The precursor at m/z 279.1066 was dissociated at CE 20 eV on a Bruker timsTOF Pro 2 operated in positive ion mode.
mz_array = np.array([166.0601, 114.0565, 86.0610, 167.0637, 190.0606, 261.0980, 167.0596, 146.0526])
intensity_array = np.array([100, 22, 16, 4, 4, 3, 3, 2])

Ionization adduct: [M+H]+. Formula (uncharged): C10H13F3N4O2. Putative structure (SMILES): CC(=O)NC(C)C(=O)Nc1cc(C(F)(F)F)n(C)n1. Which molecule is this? 2-acetamido-N-[1-methyl-5-(trifluoromethyl)-1H-pyrazol-3-yl]propanamide.
